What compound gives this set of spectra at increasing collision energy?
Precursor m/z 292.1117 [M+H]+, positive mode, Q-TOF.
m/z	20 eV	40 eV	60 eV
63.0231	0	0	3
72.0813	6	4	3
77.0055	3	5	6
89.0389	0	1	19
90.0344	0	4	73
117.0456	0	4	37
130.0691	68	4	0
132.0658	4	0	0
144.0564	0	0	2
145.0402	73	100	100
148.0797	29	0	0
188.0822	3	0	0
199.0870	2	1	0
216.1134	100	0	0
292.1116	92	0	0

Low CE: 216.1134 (C12H14N3O+) most intense. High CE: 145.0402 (C8H5N2O+) most intense.
Fragments: 216.1134 C12H14N3O+; 148.0797 C6H14NOS+; 145.0402 C8H5N2O+; 130.0691 C6H12NS+; 117.0456 C7H5N2+
Formula: C14H17N3O2S
Smiles: c1ccc2c(C(=O)N3CCS(=O)C(C)(C)C3)n[nH]c2c1
